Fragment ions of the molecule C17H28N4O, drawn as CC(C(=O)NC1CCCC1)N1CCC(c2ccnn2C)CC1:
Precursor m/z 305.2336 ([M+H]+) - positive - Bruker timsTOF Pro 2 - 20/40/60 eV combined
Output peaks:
95.061 (0.133) C5H7N2+
96.082 (0.258) C6H10N+
135.092 (0.024) C8H11N2+
149.108 (0.045) C9H13N2+
192.150 (1.000) C11H18N3+
305.234 (0.531) C17H29N4O+
CCS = 182.6
